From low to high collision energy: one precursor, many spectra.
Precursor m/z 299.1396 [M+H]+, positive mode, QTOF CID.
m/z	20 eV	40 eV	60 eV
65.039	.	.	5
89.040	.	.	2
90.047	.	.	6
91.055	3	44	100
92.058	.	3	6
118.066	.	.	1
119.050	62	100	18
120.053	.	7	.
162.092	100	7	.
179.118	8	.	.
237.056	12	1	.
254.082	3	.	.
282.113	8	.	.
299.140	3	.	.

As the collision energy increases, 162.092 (C10H12NO+) gives way to 91.055 (C7H7+) as the dominant ion.
Q: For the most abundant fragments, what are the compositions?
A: 237.056 C15H9O3+; 162.092 C10H12NO+; 119.050 C8H7O+; 91.055 C7H7+
Q: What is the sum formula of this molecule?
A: C17H18N2O3
Q: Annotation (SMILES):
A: CN(C)C(=O)c1cccc(COc2ccccc2C(N)=O)c1
